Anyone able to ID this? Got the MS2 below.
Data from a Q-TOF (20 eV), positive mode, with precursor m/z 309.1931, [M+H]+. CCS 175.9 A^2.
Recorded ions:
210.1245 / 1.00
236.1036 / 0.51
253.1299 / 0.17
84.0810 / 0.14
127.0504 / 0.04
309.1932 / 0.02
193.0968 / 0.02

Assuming [M+H]+, subtracting the adduct gives 309.1931 - 1.0073 = 308.1858 Da for the neutral.
Entry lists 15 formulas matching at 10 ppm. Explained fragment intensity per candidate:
C13H29N2O4P -2.2 ppm, 97%
C15H24N4O3 +3.2 ppm, 100%
C10H25ClN8O +6.0 ppm, 100%
C9H25N8O2P +6.5 ppm, 100%
Tie-break: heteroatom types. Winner C15H24N4O3 (+3.2 ppm, RDBE 6); runner-up C10H25ClN8O needs more element kinds.
Fragment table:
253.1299 C11H17N4O3+, loss of butene (C4H8)
236.1036 C11H14N3O3+, loss of C4H11N
210.1245 C10H16N3O2+, loss of C5H9NO
127.0504 C5H7N2O2+, loss of C10H18N2O
84.0810 C5H10N+, loss of C10H15N3O3; tetrahydropyridinium (piperidine type)
Portions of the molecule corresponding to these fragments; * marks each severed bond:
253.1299 *NC(=O)N1CCC(NC(=O)c2cc(C)no2)CC1
236.1036 *C(=O)N1CCC(NC(=O)c2cc(C)no2)CC1
210.1245 *N1CCC(NC(=O)c2cc(C)no2)CC1
127.0504 *NC(=O)c1cc(C)no1
Hit: N-tert-butyl-4-(3-methyl-1,2-oxazole-5-amido)piperidine-1-carboxamide, C15H24N4O3, Cc1cc(C(=O)NC2CCN(C(=O)NC(C)(C)C)CC2)on1
